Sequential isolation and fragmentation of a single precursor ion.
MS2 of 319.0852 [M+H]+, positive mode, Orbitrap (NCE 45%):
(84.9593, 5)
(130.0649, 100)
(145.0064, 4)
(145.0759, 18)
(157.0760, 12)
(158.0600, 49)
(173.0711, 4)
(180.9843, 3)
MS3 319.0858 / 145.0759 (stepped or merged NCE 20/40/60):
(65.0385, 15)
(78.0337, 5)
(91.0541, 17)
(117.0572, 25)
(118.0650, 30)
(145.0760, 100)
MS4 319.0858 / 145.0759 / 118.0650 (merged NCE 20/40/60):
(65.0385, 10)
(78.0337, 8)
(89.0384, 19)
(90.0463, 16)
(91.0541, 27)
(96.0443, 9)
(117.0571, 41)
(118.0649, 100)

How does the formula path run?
C14H15N4O3S+, minus C5H6N2O3S gives C9H9N2+, minus CHN gives C8H8N+
Suggest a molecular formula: C14H14N4O3S
Tentative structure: Cn1cc(S(=O)(=O)NCc2cccnc2-c2ccco2)cn1
